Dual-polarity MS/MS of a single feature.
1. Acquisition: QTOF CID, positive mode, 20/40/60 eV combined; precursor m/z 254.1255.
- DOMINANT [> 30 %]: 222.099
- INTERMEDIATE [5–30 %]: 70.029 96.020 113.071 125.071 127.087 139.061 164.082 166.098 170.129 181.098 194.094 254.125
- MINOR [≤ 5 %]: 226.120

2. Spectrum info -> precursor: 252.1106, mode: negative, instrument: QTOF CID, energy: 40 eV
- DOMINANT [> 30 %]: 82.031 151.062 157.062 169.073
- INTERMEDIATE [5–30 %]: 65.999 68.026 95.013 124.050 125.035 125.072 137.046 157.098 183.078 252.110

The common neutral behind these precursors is 253.1182 from 254.1255 as [M+H]+, 253.1179 from 252.1106 as [M-H]-.
{"formula": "C10H15N5O3", "fragments": "from the [M+H]+ precursor, 222.099 C9H12N5O2+, 127.087 C6H11N2O+, 125.071 C6H9N2O+, 96.020 C3H2N3O+, 70.029 C3H4NO+", "smiles": "COCCN1CCN(C(=O)c2c[nH]nn2)CC1=O", "name": "1-(2-methoxyethyl)-4-(1H-1,2,3-triazole-4-carbonyl)piperazin-2-one"}
